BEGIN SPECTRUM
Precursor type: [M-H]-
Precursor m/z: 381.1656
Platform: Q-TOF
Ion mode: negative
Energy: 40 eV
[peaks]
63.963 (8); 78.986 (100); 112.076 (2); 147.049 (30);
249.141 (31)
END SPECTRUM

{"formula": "C19H27FN2O3S", "groups": "amide, tertiary amine, benzene ring, piperidine, aryl fluoride", "name": "2-(cyclopentanesulfonyl)-N-{1-[(4-fluorophenyl)methyl]piperidin-4-yl}acetamide", "smiles": "O=C(CS(=O)(=O)C1CCCC1)NC1CCN(Cc2ccc(F)cc2)CC1"}
